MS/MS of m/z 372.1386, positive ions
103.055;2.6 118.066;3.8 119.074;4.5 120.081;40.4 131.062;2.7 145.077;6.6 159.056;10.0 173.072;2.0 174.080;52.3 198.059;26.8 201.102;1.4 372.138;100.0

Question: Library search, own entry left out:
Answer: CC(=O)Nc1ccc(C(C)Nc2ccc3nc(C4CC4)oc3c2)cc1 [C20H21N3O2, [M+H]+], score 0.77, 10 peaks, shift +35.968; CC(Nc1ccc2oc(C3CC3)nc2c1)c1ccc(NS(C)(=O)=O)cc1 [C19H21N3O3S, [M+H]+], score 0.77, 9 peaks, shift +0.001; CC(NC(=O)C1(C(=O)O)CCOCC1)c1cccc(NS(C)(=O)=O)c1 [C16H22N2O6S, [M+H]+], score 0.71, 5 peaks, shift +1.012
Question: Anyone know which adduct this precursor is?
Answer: [M+H]+
Question: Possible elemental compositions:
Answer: C17H26NO4PS (-1.9 ppm), C15H20F2N5O2P (-2.5 ppm), C19H21N3O3S (+2.6 ppm), C12H26N3O6PS (+9.0 ppm); 93 CHNOPSFCl formulas within 10 ppm
Question: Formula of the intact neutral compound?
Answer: C19H21N3O3S
Question: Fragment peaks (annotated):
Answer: 198.059 C9H12NO2S+, 174.080 C10H10N2O+, 159.056 C9H7N2O+, 145.077 C9H9N2+, 120.081 C8H10N+
Question: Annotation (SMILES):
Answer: CC(Nc1ccc2nc(C3CC3)oc2c1)c1ccc(NS(C)(=O)=O)cc1
Question: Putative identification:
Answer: N-(4-{1-[(2-cyclopropyl-1,3-benzoxazol-6-yl)amino]ethyl}phenyl)methanesulfonamide
Question: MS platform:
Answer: Bruker timsTOF Pro 2
Question: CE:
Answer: stepped 20/40/60 eV
Question: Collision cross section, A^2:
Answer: 252.1
